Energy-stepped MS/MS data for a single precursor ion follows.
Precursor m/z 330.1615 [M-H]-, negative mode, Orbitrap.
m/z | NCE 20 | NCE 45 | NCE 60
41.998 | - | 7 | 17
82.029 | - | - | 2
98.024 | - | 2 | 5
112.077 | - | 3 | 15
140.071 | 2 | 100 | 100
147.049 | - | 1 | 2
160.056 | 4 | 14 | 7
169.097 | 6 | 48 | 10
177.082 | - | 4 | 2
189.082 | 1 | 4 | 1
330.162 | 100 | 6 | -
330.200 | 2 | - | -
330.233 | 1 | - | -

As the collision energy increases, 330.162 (C18H21FN3O2-) gives way to 140.071 (C7H10NO2-) as the dominant ion.
Major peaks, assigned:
169.097 C8H13N2O2-; 160.056 C10H7FN-; 140.071 C7H10NO2-; 112.077 C6H10NO-; 41.998 CNO-
Anyone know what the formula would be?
C18H22FN3O2
Proposed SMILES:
CC(C)NC(=O)C1CC(=O)N(CCc2c[nH]c3ccc(F)cc23)C1
